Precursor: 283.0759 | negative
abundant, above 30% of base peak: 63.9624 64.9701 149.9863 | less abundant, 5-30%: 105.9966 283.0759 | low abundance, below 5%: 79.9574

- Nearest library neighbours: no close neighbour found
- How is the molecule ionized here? [M-H]-
- Which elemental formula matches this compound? C12H16N2O4S
- Detected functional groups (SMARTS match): carboxylic acid, sulfonamide, benzene ring
- Which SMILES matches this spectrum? CC(NS(=O)(=O)N1CCc2ccccc2C1)C(=O)O
- Which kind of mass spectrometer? Orbitrap ID-X, MSn scans merged into one pseudo-MS2
- Which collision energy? merged NCE 15/20/40/60
